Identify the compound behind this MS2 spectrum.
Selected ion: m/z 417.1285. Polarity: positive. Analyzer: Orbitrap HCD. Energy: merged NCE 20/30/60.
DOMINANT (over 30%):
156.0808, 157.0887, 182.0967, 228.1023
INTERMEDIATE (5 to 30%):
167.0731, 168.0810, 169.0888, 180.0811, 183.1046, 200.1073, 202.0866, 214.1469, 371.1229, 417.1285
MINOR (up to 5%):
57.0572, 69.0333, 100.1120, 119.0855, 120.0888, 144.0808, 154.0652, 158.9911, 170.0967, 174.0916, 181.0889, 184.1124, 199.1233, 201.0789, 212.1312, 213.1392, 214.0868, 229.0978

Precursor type [M+H]+; M(neutral) = 417.1285 - 1.0073 = 416.1212 Da.
106 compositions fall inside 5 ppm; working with C21H21FN2O4S (+1.5 ppm; RDBE 12).
Here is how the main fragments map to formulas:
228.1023 C14H14NO2+, loss of C7H8FNO2S
182.0967 C13H12N+, loss of C8H10FNO4S
168.0810 C12H10N+, loss of C9H12FNO4S
157.0887 C11H11N+, loss of C10H11FNO4S
156.0808 C11H10N+, loss of C10H12FNO4S
Fragment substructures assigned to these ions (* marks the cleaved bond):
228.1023 *C1CCc2c(CC(=O)O)c3ccccc3n2C1
182.0967 *Cc1c2n(c3ccccc13)CC(*)CC2
168.0810 *c1c2n(c3ccccc13)CC(*)CC2
Formula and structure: C21H21FN2O4S; CN(C1CCc2c(CC(=O)O)c3ccccc3n2C1)S(=O)(=O)c1ccc(F)cc1
